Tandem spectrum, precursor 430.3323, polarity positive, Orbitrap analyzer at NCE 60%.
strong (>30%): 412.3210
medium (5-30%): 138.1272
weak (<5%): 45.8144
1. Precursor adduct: [M+H]+
2. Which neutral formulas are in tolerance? C27H43NO3 (+1.7 ppm), C25H45F2NS (+2.2 ppm), C17H41F2N7O3 (+2.6 ppm); 9 CHNOPSFCl formulas within 5 ppm
3. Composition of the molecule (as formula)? C27H43NO3
4. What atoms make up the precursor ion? C27H44NO3+
5. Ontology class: Steroids and steroid derivatives / Steroidal alkaloids
6. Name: Yubeinine
7. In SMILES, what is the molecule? CC1CCC2N(C1)CC1C3CC4C(CC(=O)C5CC(O)CCC54C)C3CCC1C2(C)O
8. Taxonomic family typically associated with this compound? Liliaceae
